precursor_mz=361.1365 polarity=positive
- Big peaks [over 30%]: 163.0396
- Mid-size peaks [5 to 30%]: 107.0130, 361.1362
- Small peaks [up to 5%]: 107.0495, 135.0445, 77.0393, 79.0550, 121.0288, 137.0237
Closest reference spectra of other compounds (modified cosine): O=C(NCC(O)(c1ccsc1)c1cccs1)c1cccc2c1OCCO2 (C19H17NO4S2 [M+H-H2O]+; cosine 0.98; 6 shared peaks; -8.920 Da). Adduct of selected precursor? [M+H]+. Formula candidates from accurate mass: C19H18F2N2O3 (+1.9 ppm), C12H21FN8S2 (-6.2 ppm), C25H16N2O (+8.2 ppm); 96 CHNOPSFCl formulas within 10 ppm. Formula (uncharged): C19H18F2N2O3. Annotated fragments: 163.0396 C9H7O3+, 107.0495 C7H7O+, 107.0130 C6H3O2+. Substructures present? amide, aniline nitrogen, benzene ring, piperazine, aryl fluoride. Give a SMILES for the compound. O=C(c1cccc2c1OCCO2)N1CCN(c2cc(F)ccc2F)CC1. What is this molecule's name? 1-(2,5-difluorophenyl)-4-(2,3-dihydro-1,4-benzodioxine-5-carbonyl)piperazine. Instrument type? Bruker timsTOF Pro 2. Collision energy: 20/40/60 eV combined. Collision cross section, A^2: 183.2.
